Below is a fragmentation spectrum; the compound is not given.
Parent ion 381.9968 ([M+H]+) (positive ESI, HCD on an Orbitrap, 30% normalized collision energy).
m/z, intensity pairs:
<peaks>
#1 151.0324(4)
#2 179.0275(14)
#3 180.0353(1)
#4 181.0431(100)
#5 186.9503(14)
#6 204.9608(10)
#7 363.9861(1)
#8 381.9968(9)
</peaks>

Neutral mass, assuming [M+H]+: 381.9968 - 1.0073 = 380.9895 Da.
Elemental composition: C13H12BrN5O2S, 0.0 ppm, RDBE 10.
Can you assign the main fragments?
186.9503 C5H4BrN2O+, loss of C8H9N3OS
181.0431 C8H9N2OS+, loss of C5H4BrN3O
179.0275 C8H7N2OS+, loss of C5H6BrN3O
151.0324 C7H7N2S+, loss of C6H6BrN3O2
Fragment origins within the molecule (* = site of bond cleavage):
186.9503 *C(=O)c1nn(C)cc1Br
181.0431 *n1c(C)nc2sc(C)cc2c1=O
179.0275 *n1c(C)nc2sc(C)cc2c1=O
To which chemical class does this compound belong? Thienopyrimidines
Hence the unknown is Cc1cc2c(=O)n(NC(=O)c3nn(C)cc3Br)c(C)nc2s1, corresponding to C13H12BrN5O2S.
